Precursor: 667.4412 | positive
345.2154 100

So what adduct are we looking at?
[2M+Na]+
Candidate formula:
C18H30N2O3
MS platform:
Bruker timsTOF Pro 2
Collision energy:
40 eV
CCS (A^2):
263.1
